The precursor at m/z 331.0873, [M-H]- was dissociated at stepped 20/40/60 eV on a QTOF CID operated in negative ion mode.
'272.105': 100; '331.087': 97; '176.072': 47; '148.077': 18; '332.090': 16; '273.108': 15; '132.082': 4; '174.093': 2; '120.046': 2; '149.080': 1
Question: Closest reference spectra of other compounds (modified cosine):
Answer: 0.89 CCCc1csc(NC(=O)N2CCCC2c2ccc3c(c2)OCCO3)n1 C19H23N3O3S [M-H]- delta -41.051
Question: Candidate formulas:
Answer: C15H16N4O3S (+0.8 ppm), C12H23ClF2N2S2 (-4.1 ppm), C9H19Cl2FN6O2 (+4.6 ppm), C14H21ClN2O3S (-4.7 ppm), C15H13FN4O4 (+7.5 ppm); 78 CHNOPSFCl formulas within 10 ppm
Question: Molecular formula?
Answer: C15H16N4O3S
Question: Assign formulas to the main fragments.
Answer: 176.072 C10H10NO2-; 148.077 C9H10NO-; 132.082 C9H10N-
Question: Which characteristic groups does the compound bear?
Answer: urea; benzene ring; pyrrolidine
Question: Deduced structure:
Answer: O=C(Nc1nncs1)N1CCCC1c1ccc2c(c1)OCCO2
